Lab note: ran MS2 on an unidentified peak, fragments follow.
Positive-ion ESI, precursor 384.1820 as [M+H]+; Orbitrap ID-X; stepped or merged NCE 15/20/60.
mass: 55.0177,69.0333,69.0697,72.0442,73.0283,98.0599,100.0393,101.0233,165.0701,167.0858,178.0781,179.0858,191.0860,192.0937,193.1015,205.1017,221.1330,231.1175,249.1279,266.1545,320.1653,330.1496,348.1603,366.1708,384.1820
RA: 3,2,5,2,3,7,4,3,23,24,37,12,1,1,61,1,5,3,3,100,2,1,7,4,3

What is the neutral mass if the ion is [M+H]+? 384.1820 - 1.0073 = 383.1747 Da.
Mass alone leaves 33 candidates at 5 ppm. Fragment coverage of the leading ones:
C20H22FN5O2 -2.7 ppm, 96%
C11H24F2N9O2P -3.0 ppm, 96%
C22H25NO5 +3.8 ppm, 97%
C21H26N3O2P -4.0 ppm, 96%
Fragment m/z 101.0233 (C4H5O3+) is derivable from C22H25NO5 only; C20H22FN5O2 lacks the atoms for it.
Top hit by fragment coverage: C22H25NO5 [+3.8 ppm, RDBE 11]
Fragment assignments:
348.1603 C22H22NO3+, loss of two waters (H4O2)
266.1545 C18H20NO+, loss of C4H6O4
221.1330 C17H17+, loss of C5H9NO5
193.1015 C15H13+, loss of C7H13NO5
179.0858 C14H11+, loss of C8H15NO5
178.0781 C14H10+, loss of C8H16NO5
167.0858 C13H11+, loss of C9H15NO5
165.0701 C13H9+, loss of C9H17NO5
98.0599 C5H8NO+, loss of C17H18O4
Structural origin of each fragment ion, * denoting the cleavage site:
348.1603 *C(=O)CCC(=O)NC(Cc1ccc(-c2ccccc2)cc1)CC(C)C(*)=O
221.1330 *C(C)CC(*)Cc1ccc(-c2ccccc2)cc1
193.1015 *CC(*)Cc1ccc(-c2ccccc2)cc1
179.0858 *C(*)Cc1ccc(-c2ccccc2)cc1
Matched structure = Sacubitrilat, C22H25NO5, C(=O)(CCC(=O)O)NC(Cc1ccc(-c2ccccc2)cc1)CC(C)C(=O)O
